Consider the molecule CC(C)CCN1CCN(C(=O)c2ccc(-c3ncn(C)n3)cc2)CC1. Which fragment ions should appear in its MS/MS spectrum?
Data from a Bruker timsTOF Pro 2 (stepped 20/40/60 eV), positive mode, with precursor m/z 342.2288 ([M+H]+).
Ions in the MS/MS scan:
MZ=90.034|INT=0.03
MZ=104.050|INT=0.02
MZ=115.042|INT=0.02
MZ=117.045|INT=0.06
MZ=131.061|INT=0.05
MZ=158.072|INT=0.40
MZ=186.067|INT=1.00
MZ=342.230|INT=0.35
